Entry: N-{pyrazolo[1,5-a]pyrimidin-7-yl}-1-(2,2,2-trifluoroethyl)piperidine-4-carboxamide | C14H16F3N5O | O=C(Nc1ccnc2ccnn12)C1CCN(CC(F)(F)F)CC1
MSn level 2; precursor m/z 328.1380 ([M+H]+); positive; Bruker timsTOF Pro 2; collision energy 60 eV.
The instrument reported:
strong (>30%): 176.0683 166.0843 138.0526 135.0670 134.0970 118.0412 112.0369 110.0215 107.0727 106.0658 94.0397 93.0578 92.0306
medium (5-30%): 156.0616 119.0734 83.0103
